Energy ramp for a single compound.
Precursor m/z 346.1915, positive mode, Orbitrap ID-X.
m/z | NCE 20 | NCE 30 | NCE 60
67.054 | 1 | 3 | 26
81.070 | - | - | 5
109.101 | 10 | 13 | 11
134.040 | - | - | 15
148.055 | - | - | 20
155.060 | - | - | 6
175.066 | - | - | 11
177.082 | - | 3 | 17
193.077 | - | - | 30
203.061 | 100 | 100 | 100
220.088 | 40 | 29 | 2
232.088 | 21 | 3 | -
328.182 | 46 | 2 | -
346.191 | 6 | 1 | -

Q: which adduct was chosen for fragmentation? [M+H]+. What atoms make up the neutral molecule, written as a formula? C19H24FN3O2. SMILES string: Cn1cc(-c2ccc(F)c(C(=O)NCC3(C)CCCCC3O)c2)cn1.
